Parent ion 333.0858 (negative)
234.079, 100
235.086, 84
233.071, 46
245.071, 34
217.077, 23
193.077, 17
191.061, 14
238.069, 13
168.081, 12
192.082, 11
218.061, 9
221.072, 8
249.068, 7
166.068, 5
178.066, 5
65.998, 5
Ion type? [M-H]-
Give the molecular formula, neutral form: C17H13F3N2O2
Molecular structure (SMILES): O=c1[nH]c(COCC(F)(F)F)nc2ccc(-c3ccccc3)cc12
Instrument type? Bruker timsTOF Pro 2
CE: 60 eV
CCS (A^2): 188.5
